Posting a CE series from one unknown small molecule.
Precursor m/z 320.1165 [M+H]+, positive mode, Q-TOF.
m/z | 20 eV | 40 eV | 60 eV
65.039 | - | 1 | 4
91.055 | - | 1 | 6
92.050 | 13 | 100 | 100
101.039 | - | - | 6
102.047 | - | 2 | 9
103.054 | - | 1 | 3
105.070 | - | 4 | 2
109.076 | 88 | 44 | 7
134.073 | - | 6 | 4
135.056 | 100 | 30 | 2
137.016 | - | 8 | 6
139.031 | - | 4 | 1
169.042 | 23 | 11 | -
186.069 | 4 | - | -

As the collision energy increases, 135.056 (C7H7N2O+) gives way to 92.050 (C6H6N+) as the dominant ion.
fragments	169.042 C9H10ClO+, 135.056 C7H7N2O+, 109.076 C6H9N2+, 92.050 C6H6N+
formula	C16H18ClN3O2
smiles	c1cccc(CNC(=O)NC(COC)c2ccc(Cl)cc2)n1
name	1-[1-(4-chlorophenyl)-2-methoxyethyl]-3-[(pyridin-2-yl)methyl]urea
